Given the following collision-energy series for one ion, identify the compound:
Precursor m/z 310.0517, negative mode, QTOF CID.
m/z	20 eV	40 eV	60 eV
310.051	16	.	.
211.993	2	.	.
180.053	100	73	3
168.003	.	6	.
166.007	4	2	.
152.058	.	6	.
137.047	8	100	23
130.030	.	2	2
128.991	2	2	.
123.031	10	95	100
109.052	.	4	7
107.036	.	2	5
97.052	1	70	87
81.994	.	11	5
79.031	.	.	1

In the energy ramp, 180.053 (C6H6N5O2-) starts as the base peak and 123.031 (C4H3N4O-) ends as it.
1. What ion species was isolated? [M-H]-
2. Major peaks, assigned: 180.053 C6H6N5O2-, 137.047 C5H5N4O-, 123.031 C4H3N4O-, 97.052 C3H5N4-, 81.994 C3NO2-
3. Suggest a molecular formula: C12H11ClFN5O2
4. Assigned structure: Cc1nc(NC(=O)CNC(=O)c2c(F)cccc2Cl)n[nH]1
